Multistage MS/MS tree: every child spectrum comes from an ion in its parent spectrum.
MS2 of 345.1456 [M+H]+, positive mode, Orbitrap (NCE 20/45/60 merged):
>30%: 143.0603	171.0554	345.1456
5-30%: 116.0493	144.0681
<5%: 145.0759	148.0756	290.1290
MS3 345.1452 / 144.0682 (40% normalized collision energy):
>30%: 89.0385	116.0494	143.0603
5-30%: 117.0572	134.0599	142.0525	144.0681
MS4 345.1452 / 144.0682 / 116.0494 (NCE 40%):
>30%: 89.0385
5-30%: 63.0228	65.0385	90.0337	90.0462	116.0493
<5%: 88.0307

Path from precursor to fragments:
C19H17N6O+, minus C10H9N4O gives C9H8N2+, minus CH2N gives C8H6N+
Q: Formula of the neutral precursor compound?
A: C19H16N6O
Q: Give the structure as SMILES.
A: c1nccn1-c1ccc(C(=O)Nc2cccc(-c3n[nH]c(C)n3)c2)cc1
